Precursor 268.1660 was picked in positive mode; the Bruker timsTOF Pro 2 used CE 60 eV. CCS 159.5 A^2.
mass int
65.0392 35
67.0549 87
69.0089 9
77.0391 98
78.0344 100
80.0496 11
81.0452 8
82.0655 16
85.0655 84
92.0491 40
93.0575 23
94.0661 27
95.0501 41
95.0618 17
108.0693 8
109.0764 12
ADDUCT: [M+H]+
NEUTRAL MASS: 267.1583
PRECURSOR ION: C13H22N3O3+
FRAGMENTS: 109.0764 C6H9N2+; 95.0618 C5H7N2+; 85.0655 C5H9O+; 82.0655 C5H8N+; 80.0496 C5H6N+; 69.0089 C2HN2O+; 67.0549 C5H7+; 65.0392 C5H5+
FORMULA: C13H21N3O3
RDBE: 5
GROUPS: amide, methoxy
SMILES: COCCC1(c2nc(C(C)(C)NC(C)=O)no2)CC1
